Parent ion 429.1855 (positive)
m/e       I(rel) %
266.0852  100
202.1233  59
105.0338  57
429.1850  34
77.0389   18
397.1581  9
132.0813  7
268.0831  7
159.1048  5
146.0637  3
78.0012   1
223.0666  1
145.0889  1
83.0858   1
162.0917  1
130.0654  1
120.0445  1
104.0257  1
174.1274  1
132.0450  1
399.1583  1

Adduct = [M+H]+
Formula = C23H28N2O4S
Fragments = 397.1581 C22H25N2O3S+, 266.0852 C13H16NO3S+, 132.0813 C9H10N+, 105.0338 C7H5O+, 77.0389 C6H5+
Neutral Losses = CH4O (methanol) to 397.1581
Smiles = c1ccc2c(c1)CC(OC)CN2C(=O)c1ccc(S(=O)(=O)N2CCCCC2C)cc1
Instrument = Bruker timsTOF Pro 2
Collision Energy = 20/40/60 eV combined
Ccs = 205.0
